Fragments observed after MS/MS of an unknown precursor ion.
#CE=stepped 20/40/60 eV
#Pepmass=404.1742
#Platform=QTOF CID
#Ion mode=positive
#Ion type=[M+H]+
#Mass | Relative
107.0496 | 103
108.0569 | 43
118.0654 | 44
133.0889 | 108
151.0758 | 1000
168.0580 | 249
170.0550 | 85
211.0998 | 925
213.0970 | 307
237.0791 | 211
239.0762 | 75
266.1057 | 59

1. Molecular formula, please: C21H26ClN3O3
2. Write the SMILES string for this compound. Clc1ccc(C)c(N2CCN(C(=O)NCc3ccc(OC)c(OC)c3)CC2)c1
